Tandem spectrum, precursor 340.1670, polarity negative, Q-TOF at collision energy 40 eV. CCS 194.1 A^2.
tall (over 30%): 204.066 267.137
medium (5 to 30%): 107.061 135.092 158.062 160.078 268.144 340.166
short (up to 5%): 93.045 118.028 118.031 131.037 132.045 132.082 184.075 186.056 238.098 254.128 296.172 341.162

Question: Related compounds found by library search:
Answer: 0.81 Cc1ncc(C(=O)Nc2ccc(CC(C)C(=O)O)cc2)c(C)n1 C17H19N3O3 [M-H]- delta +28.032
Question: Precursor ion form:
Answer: [M-H]-
Question: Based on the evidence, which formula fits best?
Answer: C19H23N3O3
Question: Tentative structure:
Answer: Cc1ncc(C(=O)Nc2ccc(CC(C)C(=O)O)cc2)c(C(C)C)n1
Question: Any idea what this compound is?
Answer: 2-methyl-3-{4-[2-methyl-4-(propan-2-yl)pyrimidine-5-amido]phenyl}propanoic acid
